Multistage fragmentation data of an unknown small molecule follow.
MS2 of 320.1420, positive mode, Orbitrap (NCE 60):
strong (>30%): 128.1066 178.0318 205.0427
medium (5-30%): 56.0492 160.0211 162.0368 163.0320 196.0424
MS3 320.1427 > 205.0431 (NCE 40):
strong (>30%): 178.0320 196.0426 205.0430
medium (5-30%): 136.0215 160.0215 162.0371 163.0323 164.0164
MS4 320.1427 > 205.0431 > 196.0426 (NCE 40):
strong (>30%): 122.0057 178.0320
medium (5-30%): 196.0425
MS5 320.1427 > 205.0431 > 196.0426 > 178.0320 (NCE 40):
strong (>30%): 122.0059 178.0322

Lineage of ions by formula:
C16H22N3O2S+ -(C6H13NO)-> C10H9N2OS+
ADDUCT: [M+H]+
FORMULA: C16H21N3O2S
SMILES: CC1OCCN(Cc2nc3sc4c(c3c(=O)[nH]2)CCC4)C1C
